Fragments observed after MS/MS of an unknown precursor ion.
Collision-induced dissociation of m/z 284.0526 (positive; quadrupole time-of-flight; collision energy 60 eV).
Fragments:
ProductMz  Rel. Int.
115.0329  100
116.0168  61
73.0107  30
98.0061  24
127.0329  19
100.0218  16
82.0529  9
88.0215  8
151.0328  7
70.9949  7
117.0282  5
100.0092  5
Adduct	[M+H]+
Formula	C11H13N3O2S2
Smiles	Cc1csc(=O)n1CCc1nc(C2CSC2)no1
